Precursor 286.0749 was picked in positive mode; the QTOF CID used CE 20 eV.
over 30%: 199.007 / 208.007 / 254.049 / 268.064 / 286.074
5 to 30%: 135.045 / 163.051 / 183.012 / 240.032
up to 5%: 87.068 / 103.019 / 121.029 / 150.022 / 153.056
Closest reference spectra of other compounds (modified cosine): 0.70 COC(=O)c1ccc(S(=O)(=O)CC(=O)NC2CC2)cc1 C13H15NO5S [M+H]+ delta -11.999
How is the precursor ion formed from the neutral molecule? [M+H]+
Formulas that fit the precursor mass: C7H14Cl2FN7 (+1.6 ppm), C12H15NO5S (+1.9 ppm), C13H11N5OS (-2.8 ppm), C18H8FN3 (-9.1 ppm); 35 CHNOPSFCl formulas within 10 ppm
Which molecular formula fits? C12H15NO5S
Give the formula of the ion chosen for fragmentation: C12H16NO5S+
Note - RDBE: 6
Substructure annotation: ester; amide; sulfone; methoxy; benzene ring
Connectivity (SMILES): CCNC(=O)CS(=O)(=O)c1ccc(C(=O)OC)cc1
